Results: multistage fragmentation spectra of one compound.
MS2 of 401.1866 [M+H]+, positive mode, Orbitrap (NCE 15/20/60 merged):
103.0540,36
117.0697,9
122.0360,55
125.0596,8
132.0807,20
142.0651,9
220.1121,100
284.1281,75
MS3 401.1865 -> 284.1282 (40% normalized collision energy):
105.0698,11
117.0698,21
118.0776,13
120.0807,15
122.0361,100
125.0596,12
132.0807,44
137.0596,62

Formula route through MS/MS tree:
C25H25N2O3+ -(C8H7N)-> C17H18NO3+
- Give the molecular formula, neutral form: C25H24N2O3
- Candidate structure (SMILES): C(=O)(COc1ccccc1OC)NCC(c1ccccc1)c1c[nH]c2ccccc12
